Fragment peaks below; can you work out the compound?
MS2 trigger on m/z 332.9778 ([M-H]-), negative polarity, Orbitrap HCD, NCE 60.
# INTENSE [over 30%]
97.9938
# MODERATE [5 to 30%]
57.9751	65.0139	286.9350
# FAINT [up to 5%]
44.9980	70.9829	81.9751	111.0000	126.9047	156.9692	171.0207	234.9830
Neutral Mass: 333.9849
Precursor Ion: C11H10ClN2O4S2-
Fragments: 286.9350 C9H4ClN2O3S2-; 97.9938 C3H2N2S-
Formula: C11H11ClN2O4S2
Rdbe: 7
Groups: methoxy, sulfonamide, benzene ring, thiazole, aryl chloride
Smiles: COc1cc(S(=O)(=O)Nc2nccs2)c(OC)cc1Cl
Name: 4-chloro-2,5-dimethoxy-N-(1,3-thiazol-2-yl)benzenesulfonamide
